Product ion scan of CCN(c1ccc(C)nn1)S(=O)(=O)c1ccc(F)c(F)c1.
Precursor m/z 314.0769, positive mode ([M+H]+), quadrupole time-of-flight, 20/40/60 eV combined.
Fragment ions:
93.0454|4
94.0528|2 <C5H6N2+>
95.0607|6 <C5H7N2+>
109.0646|5
122.0720|100
136.0877|4
137.0950|8
286.0462|5 <C11H10F2N3O2S+>
314.0777|78 <C13H14F2N3O2S+>
CCS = 164.8
